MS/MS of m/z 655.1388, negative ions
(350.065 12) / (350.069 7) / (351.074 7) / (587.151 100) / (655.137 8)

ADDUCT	[2M-H]-
FORMULA	C16H13ClN4O2
RDBE	12
INSTRUMENT	Bruker timsTOF Pro 2
COLLISION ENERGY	20 eV
CCS	242.6
